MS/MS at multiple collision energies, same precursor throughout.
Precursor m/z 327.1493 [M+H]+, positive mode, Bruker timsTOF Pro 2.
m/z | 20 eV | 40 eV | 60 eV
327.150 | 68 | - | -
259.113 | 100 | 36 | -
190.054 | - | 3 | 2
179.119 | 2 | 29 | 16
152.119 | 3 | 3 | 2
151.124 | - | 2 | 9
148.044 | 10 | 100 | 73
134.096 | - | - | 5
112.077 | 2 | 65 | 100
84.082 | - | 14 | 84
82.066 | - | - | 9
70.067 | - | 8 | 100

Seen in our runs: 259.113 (C11H19N2O3S+) tops the low-energy scan, 112.077 (C6H10NO+) tops the high-energy scan.
Annotate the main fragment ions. 259.113 C11H19N2O3S+; 179.119 C10H15N2O+; 148.044 C5H10NO2S+; 112.077 C6H10NO+; 84.082 C5H10N+; 70.067 C4H8N+. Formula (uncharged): C14H22N4O3S. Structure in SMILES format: CS(=O)(=O)N1CCCC1C(=O)N1CCCC1Cn1cccn1.
